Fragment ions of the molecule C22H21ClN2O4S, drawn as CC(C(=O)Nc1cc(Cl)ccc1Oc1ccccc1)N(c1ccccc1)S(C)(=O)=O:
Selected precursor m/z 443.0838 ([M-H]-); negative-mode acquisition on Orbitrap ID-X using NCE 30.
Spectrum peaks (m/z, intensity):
63.9621;7 = O2S-, 78.9855;35 = CH3O2S-, 93.0012;8, 170.0282;5 = C7H8NO2S-, 218.0380;100 = C12H9ClNO-, 224.0389;73 = C10H10NO3S-, 319.1026;5, 349.0431;10, 365.1081;12
